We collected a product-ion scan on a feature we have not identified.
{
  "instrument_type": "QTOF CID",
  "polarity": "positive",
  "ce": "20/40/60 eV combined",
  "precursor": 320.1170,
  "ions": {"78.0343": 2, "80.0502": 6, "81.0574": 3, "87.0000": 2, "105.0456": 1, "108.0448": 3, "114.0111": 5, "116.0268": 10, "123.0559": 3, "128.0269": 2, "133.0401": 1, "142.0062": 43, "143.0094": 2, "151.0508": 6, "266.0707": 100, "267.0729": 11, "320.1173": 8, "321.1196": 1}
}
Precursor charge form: [M+H]+
Which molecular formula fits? C16H18ClN3O2
Does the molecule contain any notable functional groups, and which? amide, pyridine, aryl chloride
Structure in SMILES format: n1ccc(CNC(=O)c2cc(Cl)cn2C)cc1OCC1CC1
